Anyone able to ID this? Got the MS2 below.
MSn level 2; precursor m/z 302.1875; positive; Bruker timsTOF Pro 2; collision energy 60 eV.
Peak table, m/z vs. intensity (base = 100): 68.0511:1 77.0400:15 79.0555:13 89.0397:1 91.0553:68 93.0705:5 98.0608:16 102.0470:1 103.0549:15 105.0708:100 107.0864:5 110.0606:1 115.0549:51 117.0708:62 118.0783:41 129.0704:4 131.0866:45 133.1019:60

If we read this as [M+H]+, the neutral should be 302.1875 - 1.0073 = 301.1802 Da.
Candidates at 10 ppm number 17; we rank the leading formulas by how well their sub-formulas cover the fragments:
C17H23N3O2 +4.0 ppm, 94%
C22H23N -9.4 ppm, 91%
C10H20FN9O +9.1 ppm, 89%
The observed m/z 98.0608 matches C5H8NO+, which is contained in C17H23N3O2 and absent from C22H23N.
Formula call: C17H23N3O2 | +4.0 ppm | RDBE 8
Fragment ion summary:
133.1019 C10H13+, loss of C7H11N3O2
117.0708 C9H9+, loss of C8H15N3O2
115.0549 C9H7+, loss of C8H17N3O2
105.0708 C8H9+, loss of C9H15N3O2
91.0553 C7H7+, loss of C10H17N3O2; benzyl/tropylium
Pieces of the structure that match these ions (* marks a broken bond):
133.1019 *C(C)c1cc(C)cc(C)c1
105.0708 *c1cc(C)cc(C)c1
Result: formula C17H23N3O2, SMILES Cc1cc(C)cc(C(C)NC(=O)NCc2c(C)noc2C)c1
